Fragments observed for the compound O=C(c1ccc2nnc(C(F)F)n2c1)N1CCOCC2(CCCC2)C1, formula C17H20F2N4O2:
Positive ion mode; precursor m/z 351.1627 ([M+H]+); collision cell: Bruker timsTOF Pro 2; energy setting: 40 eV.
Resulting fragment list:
<peak mz="95.086" i="6"/> <peak mz="146.053" i="22"/> <peak mz="150.046" i="5"/> <peak mz="154.123" i="14"/> <peak mz="170.053" i="15"/> <peak mz="198.048" i="100"/> <peak mz="239.075" i="2"/> <peak mz="351.163" i="93"/>
Collision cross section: 182.4
